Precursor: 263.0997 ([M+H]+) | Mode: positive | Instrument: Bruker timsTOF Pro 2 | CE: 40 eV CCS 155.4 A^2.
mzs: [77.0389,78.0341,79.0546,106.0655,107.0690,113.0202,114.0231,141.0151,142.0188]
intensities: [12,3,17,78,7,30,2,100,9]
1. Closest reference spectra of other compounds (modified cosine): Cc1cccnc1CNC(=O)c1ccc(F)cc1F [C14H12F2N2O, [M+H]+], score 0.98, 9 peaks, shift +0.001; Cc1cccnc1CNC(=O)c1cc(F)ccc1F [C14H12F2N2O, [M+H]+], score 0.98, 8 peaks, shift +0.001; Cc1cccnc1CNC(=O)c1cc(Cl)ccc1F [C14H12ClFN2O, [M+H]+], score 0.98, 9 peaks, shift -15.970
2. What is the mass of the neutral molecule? 262.0918
3. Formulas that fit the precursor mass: C16H16ClF (-0.1 ppm), C9H10N8O2 (-0.9 ppm), C14H12F2N2O (+2.5 ppm), C12H17F2O2P (-3.8 ppm), C7H9F3N8 (+8.4 ppm); 22 CHNOPSFCl formulas within 10 ppm
4. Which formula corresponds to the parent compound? C14H12F2N2O
5. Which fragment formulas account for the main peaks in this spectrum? 141.0151 C7H3F2O+, 113.0202 C6H3F2+, 106.0655 C7H8N+, 77.0389 C6H5+
6. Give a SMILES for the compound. Cc1cccnc1CNC(=O)c1cccc(F)c1F
